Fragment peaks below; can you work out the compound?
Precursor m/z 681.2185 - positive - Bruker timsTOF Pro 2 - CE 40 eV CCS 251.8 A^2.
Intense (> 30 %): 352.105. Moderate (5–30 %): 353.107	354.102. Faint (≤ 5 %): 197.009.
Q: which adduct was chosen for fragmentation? [2M+Na]+. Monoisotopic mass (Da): 329.1142. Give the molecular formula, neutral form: C14H20ClN3O4. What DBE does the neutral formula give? 6. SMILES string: Cc1c(Cl)c(C(=O)NCC(C(=O)O)C2CCOCC2)nn1C. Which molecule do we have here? 3-[(4-chloro-1,5-dimethyl-1H-pyrazol-3-yl)formamido]-2-(oxan-4-yl)propanoic acid.
